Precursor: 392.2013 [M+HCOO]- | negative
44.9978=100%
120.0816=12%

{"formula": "C19H29N3OS", "fragments": "120.0816 C8H10N-", "groups": "tertiary amine; urea; thioether; benzene ring; piperidine", "smiles": "Cc1ccc(NC(=O)NCC2CCN(C3CCSC3)CC2)cc1C", "instrument": "Orbitrap ID-X", "collision_energy": "60% (normalized)"}
